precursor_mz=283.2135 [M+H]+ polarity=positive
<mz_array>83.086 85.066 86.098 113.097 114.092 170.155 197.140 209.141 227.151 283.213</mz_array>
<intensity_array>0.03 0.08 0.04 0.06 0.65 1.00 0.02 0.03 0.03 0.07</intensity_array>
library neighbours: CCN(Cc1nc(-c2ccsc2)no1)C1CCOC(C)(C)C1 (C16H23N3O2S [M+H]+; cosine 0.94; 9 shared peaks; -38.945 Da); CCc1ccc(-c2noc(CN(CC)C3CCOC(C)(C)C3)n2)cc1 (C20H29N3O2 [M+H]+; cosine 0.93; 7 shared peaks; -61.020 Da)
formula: C14H26N4O2
fragments: 209.141 C10H17N4O+; 170.155 C10H20NO+; 114.092 C6H12NO+; 113.097 C7H13O+; 86.098 C5H12N+; 85.066 C5H9O+
rdbe: 4
smiles: CCN(Cc1nc(N(C)C)no1)C1CCOC(C)(C)C1
name: 5-{[(2,2-dimethyloxan-4-yl)(ethyl)amino]methyl}-N,N-dimethyl-1,2,4-oxadiazol-3-amine
instrument: Bruker timsTOF Pro 2
collision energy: stepped 20/40/60 eV
ccs: 170.2
